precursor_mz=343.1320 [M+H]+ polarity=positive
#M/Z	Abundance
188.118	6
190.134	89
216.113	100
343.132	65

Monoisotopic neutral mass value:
342.1247
Formula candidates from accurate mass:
C18H19ClN4O (0.0 ppm), C17H19N4O2P (+0.5 ppm), C13H24FO7P (+1.0 ppm), C15H28ClFOS2 (-2.0 ppm), C15H25ClF2O2S (+4.5 ppm); 37 CHNOPSFCl formulas within 5 ppm
Molecular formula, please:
C18H19ClN4O
Groups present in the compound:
urea; benzene ring; pyridine; pyrrolidine; aryl chloride
Structure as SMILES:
O=C(Nc1ccccc1Cl)N1CCC2CN(c3ccccn3)CC21
Instrument:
Orbitrap ID-X
Which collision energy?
NCE 20%
